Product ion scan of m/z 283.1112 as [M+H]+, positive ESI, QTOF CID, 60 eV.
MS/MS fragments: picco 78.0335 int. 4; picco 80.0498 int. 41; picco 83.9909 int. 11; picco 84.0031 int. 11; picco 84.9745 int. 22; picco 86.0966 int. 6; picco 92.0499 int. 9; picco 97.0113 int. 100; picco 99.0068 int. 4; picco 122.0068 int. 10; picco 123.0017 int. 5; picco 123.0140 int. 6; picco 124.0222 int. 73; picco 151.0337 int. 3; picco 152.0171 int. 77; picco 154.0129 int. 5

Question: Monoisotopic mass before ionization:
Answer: 282.1038
Question: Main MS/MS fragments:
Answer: 152.0171 C7H6NOS+; 124.0222 C6H6NS+; 122.0068 C6H4NS+; 83.9909 C3H2NS+; 80.0498 C5H6N+
Question: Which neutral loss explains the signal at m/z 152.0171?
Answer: C6H13NO2
Question: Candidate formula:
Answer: C13H18N2O3S
Question: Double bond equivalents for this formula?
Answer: 6
Question: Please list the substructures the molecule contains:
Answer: carboxylic acid, amide, thiazole
Question: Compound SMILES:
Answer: CCCC(C)(NC(=O)c1csc(C2CC2)n1)C(=O)O
